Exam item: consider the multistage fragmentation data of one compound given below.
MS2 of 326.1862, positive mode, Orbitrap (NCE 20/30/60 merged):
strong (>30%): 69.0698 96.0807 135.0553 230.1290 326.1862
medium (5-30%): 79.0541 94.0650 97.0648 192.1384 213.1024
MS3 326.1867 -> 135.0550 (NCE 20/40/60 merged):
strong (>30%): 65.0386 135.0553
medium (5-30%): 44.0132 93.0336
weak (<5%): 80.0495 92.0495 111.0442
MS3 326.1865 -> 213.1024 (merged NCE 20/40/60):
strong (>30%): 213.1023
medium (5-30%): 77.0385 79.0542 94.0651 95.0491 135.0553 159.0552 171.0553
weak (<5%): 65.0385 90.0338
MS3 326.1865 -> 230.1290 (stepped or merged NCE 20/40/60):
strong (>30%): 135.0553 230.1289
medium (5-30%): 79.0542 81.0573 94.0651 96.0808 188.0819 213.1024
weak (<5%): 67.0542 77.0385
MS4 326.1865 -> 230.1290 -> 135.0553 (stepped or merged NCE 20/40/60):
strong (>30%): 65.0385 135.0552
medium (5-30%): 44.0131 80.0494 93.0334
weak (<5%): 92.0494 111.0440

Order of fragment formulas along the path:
C19H24N3O2+ -(C12H17NO)-> C7H7N2O+
C19H24N3O2+ -(C6H11NO)-> C13H13N2O+
C19H24N3O2+ -(C6H8O)-> C13H16N3O+ -(C6H9N)-> C7H7N2O+
- Anyone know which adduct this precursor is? [M+H]+
- Molecular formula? C19H23N3O2
- Candidate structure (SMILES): O=C(C1CCCC1)N1CC2CCC2(Nc2nc3ccccc3o2)C1
